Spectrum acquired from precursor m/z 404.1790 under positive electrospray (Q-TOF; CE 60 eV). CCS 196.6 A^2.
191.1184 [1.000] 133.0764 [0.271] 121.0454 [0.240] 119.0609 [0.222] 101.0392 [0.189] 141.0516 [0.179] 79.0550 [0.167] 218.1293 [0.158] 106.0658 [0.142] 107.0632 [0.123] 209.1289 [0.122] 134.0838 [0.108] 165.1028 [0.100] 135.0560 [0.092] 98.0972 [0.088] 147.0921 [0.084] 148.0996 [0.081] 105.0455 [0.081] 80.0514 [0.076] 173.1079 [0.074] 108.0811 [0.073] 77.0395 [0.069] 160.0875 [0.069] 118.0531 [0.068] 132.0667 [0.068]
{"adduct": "[M+H]+", "formula": "C21H23F2N3O3", "smiles": "CC1CN(c2ccnc(C(=O)NC3COc4c(F)cc(F)cc4C3)c2)CC(C)O1", "name": "N-(6,8-difluoro-3,4-dihydro-2H-1-benzopyran-3-yl)-4-(2,6-dimethylmorpholin-4-yl)pyridine-2-carboxamide"}
